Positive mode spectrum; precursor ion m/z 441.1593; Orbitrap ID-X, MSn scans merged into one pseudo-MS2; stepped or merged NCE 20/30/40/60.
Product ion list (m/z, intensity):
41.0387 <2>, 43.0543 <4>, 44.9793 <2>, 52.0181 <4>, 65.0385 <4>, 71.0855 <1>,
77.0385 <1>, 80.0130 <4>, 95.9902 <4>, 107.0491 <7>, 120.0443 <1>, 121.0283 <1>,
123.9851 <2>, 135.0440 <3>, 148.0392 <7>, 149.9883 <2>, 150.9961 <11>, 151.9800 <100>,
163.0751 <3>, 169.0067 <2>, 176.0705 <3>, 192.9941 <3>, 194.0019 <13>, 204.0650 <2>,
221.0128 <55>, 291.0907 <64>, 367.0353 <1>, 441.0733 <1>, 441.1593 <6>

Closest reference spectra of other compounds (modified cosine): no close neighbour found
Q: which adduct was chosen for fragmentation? [M+H]+
State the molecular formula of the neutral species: C22H24N4O4S
Assign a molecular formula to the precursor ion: C22H25N4O4S+
Can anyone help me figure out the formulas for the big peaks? 291.0907 C13H15N4O2S+, 221.0128 C8H5N4O2S+, 107.0491 C7H7O+, 65.0385 C5H5+, 43.0543 C3H7+
Notes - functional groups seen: ketone, benzene ring, thiophene, pyrimidine
What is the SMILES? s1ccc2c1c(=O)n(CCC(C)C)c1nn(CC(=O)c3ccc(OCC)cc3)c(=O)n21
